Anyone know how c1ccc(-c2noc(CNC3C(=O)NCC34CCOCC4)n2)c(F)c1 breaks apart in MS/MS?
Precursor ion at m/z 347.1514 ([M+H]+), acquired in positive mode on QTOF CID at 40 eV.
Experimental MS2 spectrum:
79.0545[2]
82.0658[3]
108.0813[25]
109.0653[5]
111.0686[5]
126.0917[100]
137.0516[15]
152.0711[3]
155.1185[8]
183.1132[49]
